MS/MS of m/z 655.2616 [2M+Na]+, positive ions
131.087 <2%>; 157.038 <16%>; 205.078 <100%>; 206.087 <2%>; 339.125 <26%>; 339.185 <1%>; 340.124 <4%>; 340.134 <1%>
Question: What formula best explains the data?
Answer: C16H20N4OS
Question: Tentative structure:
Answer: Cc1nc2c(s1)CCCC2CNC(=O)Nc1cnccc1C
Question: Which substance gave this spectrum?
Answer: 3-[(2-methyl-4,5,6,7-tetrahydro-1,3-benzothiazol-4-yl)methyl]-1-(4-methylpyridin-3-yl)urea
Question: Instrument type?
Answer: Bruker timsTOF Pro 2
Question: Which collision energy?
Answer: 60 eV
Question: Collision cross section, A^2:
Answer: 249.3
